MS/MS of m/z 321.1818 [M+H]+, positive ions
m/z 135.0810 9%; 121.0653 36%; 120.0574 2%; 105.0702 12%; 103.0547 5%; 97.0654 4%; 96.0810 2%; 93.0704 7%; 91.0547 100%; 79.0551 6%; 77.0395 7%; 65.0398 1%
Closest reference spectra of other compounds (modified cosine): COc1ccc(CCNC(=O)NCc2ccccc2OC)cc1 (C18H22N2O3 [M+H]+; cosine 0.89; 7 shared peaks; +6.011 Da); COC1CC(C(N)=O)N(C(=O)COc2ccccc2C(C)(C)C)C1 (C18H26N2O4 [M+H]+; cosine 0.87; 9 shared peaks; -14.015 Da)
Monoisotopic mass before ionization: 320.1736
Formula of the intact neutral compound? C17H24N2O4
Product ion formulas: 135.0810 C9H11O+, 121.0653 C8H9O+, 105.0702 C8H9+, 103.0547 C8H7+, 93.0704 C7H9+, 91.0547 C7H7+, 79.0551 C6H7+, 77.0395 C6H5+
2D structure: N(CC1(C(N)=O)CCOCC1)C(=O)CCc1ccccc1OC
Instrument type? Bruker timsTOF Pro 2
Which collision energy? 60 eV
